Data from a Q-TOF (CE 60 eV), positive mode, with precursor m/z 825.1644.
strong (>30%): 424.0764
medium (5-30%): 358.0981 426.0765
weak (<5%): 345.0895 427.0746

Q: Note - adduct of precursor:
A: [2M+Na]+
Q: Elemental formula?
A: C19H19N3O3S2
Q: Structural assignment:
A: Cc1nc(Cc2ccccc2)sc1C(=O)Nc1cccc(NS(C)(=O)=O)c1
